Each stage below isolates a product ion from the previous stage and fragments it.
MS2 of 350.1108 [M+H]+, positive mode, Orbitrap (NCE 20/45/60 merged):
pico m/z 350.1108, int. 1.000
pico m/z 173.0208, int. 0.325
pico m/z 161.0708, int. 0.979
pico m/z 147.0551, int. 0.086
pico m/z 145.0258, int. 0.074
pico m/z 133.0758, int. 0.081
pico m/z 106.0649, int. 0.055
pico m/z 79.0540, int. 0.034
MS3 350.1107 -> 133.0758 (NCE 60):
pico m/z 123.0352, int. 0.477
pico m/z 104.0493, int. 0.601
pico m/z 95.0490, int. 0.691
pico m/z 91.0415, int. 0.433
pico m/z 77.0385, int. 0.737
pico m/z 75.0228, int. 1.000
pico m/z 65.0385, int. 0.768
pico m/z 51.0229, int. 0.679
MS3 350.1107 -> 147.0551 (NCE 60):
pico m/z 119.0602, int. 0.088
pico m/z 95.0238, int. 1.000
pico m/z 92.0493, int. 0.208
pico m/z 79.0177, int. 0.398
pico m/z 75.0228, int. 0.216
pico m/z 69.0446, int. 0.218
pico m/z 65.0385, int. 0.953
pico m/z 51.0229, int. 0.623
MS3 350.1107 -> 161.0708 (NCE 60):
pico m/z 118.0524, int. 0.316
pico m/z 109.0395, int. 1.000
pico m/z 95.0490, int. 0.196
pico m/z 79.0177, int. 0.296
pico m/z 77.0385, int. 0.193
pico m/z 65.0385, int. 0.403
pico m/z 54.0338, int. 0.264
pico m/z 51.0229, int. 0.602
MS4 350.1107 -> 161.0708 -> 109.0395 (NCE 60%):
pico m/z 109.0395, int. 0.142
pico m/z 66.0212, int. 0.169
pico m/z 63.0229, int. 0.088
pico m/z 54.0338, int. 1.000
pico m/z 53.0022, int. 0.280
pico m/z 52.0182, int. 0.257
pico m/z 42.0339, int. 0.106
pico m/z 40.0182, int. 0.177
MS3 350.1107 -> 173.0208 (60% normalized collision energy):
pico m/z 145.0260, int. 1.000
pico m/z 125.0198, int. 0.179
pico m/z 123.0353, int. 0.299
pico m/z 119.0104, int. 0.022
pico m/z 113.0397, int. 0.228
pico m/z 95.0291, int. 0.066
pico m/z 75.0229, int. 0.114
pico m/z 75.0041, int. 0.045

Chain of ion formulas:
C17H15F3N3O2+ -(C9H6F3NO2)-> C8H9N2+
C17H15F3N3O2+ -(C9H8F3NO)-> C8H7N2O+
C17H15F3N3O2+ -(C8H6F3NO)-> C9H9N2O+ -(C4H4)-> C5H5N2O+
C17H15F3N3O2+ -(C9H11N3O)-> C8H4F3O+
1. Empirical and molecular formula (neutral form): C17H14F3N3O2
2. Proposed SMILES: c1ccc(C(F)(F)F)c(C(=O)NCc2ccc(-c3ccnn3C)o2)c1
